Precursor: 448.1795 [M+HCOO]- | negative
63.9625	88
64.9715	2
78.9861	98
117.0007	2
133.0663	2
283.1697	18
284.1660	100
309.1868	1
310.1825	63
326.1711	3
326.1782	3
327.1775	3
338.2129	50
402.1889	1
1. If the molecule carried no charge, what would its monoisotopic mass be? 403.1817
2. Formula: C22H29NO4S
3. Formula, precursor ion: C23H30NO6S-
4. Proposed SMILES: COc1ccc(C23CC4CC(CC(C(=O)NC5CCS(=O)(=O)C5)(C4)C2)C3)cc1
5. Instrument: Bruker timsTOF Pro 2
6. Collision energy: 60 eV
7. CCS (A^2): 209.5
